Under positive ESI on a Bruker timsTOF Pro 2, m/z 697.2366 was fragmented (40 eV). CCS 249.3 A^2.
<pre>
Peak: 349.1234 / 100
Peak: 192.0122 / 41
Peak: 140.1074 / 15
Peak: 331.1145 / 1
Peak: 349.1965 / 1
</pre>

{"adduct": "[2M+H]+", "formula": "C17H20N2O4S", "fragments": "192.0122 C9H6NO2S+; 140.1074 C8H14NO+", "groups": "carboxylic acid; amide; lactam; thioether; benzene ring; piperidine", "smiles": "O=C(O)CCC1CCCCN1C(=O)c1ccc2c(c1)NC(=O)CS2"}
